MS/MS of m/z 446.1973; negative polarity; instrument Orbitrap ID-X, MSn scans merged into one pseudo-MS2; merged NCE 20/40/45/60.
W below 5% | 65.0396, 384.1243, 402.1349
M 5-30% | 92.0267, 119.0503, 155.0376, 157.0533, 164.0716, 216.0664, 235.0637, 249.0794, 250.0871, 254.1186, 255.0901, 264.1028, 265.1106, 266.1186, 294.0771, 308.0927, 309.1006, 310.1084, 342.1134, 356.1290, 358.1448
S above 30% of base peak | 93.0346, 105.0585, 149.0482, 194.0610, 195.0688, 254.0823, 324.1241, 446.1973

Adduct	[M-H]-
Formula	C27H29NO5
Rdbe	14
Groups	ester, ketone, methoxy, benzene ring
Smiles	CCOc1ccc(C2C(C(=O)OC)=C(C)NC3=C2C(=O)CC(c2ccc(OC)cc2)C3)cc1
Name	methyl 4-(4-ethoxyphenyl)-7-(4-methoxyphenyl)-2-methyl-5-oxo-1,4,5,6,7,8-hexahydroquinoline-3-carboxylate
